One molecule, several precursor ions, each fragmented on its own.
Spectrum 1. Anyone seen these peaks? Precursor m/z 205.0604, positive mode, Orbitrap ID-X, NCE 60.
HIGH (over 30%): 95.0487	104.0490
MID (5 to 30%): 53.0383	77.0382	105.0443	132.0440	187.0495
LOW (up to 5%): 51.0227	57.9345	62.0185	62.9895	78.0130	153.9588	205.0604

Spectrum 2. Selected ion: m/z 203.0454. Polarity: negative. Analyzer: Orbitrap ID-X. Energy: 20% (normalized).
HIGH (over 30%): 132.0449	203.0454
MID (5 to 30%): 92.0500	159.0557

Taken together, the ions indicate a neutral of 204.0531 from 205.0604 as [M+H]+, 204.0527 from 203.0454 as [M-H]-.
Q: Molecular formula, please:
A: C10H8N2O3
Q: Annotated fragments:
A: from the [M+H]+ precursor, 187.0495 C10H7N2O2+; 77.0382 C6H5+
Q: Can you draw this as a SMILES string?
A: O=C(O)c1nn(-c2ccccc2)cc1O
Q: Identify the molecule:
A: 4-hydroxy-1-phenyl-1H-pyrazole-3-carboxylic acid
